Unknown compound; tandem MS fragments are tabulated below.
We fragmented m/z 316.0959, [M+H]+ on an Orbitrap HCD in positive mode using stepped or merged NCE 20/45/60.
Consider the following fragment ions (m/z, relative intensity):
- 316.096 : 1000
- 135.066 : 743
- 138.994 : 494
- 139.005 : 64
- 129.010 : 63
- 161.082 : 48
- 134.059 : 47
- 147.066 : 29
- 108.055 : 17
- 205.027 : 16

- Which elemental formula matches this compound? C15H14ClN5O
- Proposed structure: O=C(NCCCc1cnc2ncnn2c1)c1cccc(Cl)c1
